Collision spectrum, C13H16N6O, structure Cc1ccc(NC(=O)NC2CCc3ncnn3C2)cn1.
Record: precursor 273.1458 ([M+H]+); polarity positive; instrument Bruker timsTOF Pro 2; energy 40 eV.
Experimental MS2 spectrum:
135.0560 999 C7H7N2O+
165.0781 202 C7H9N4O+
109.0766 150 C6H9N2+
122.0723 138 C6H8N3+
96.0560 29 C4H6N3+
92.0499 29 C6H6N+
119.0247 22 C6H3N2O+
CCS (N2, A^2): 171.6
